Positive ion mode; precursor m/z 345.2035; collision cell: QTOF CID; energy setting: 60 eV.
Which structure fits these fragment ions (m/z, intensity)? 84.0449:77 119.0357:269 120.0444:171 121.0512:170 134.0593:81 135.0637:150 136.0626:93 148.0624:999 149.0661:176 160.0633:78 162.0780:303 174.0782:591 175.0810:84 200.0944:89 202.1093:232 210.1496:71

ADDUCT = [M+H]+
FRAGMENTS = 174.0782 C8H8N5+; 162.0780 C7H8N5+; 148.0624 C6H6N5+
DIAGNOSTIC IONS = 136.0626 = protonated adenine
FORMULA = C17H24N6O2
GROUPS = amide; aniline nitrogen; piperidine; morpholine; imidazole; pyrimidine
SMILES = CC1CN(C(=O)C2CCN(c3ncnc4nc[nH]c34)CC2)CC(C)O1
